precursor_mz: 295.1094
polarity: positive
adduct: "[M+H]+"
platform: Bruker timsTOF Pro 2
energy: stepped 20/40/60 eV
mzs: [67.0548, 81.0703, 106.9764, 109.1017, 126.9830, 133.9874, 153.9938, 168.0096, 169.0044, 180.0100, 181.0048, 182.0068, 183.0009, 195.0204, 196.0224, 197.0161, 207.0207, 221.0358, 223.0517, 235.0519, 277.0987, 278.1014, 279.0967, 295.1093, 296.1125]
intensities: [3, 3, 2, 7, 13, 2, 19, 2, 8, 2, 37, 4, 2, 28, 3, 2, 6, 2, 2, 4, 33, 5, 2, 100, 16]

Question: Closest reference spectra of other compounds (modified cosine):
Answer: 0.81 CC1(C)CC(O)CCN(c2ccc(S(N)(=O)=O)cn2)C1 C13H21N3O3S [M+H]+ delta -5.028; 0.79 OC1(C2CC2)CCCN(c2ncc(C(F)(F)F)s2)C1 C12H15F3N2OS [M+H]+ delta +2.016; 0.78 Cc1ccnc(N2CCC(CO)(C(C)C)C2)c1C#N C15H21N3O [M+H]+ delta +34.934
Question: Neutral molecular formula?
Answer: C12H17F3N2OS
Question: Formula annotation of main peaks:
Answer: 277.0987 C12H16F3N2S+, 195.0204 C6H6F3N2S+, 181.0048 C5H4F3N2S+, 169.0044 C4H4F3N2S+, 153.9938 C4H3F3NS+
Question: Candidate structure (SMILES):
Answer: CC1(C)CC(O)CCN(c2ncc(C(F)(F)F)s2)C1
